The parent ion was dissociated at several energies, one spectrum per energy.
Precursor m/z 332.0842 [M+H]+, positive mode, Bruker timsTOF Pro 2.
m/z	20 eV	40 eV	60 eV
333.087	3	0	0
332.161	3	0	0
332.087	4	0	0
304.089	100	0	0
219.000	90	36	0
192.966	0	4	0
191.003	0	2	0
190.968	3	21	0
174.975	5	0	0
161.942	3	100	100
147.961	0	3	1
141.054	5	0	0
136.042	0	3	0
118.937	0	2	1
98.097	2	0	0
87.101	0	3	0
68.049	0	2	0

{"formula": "C13H18ClN3O3S", "smiles": "CC(C)CC1C(=O)NCCCN1C(=O)c1snc(O)c1Cl"}
